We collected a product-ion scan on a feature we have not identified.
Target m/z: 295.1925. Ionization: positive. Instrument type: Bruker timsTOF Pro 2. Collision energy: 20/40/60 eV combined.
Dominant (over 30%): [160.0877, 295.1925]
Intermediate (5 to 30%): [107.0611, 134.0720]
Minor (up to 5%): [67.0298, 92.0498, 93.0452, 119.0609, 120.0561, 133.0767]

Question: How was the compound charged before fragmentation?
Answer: [M+H]+
Question: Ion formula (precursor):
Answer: C18H23N4+
Question: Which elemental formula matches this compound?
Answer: C18H22N4
Question: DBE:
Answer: 10
Question: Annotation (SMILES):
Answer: CCc1cccc(C)c1NCc1cn2c(C)cc(C)nc2n1
